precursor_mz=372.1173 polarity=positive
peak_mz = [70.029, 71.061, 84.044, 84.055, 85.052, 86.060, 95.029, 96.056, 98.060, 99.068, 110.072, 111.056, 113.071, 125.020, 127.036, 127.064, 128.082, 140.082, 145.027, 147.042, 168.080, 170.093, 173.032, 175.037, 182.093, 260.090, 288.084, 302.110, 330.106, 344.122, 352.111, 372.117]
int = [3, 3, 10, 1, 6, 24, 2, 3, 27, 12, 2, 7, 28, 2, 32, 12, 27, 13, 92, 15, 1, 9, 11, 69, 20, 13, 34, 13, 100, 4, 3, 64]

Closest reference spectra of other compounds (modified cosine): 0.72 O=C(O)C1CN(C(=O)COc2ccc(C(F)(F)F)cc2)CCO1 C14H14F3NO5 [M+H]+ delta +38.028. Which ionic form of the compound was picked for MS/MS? [M+H]+. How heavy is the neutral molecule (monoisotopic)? 371.1093. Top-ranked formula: C16H16F3N3O4. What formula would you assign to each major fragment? 330.106 C14H15F3N3O3+, 175.037 C8H6F3O+, 145.027 C7H4F3+. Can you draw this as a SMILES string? Cc1nc(C2CN(C(=O)COc3cccc(C(F)(F)F)c3)CCO2)no1. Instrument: Bruker timsTOF Pro 2. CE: 20/40/60 eV combined. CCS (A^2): 179.6.
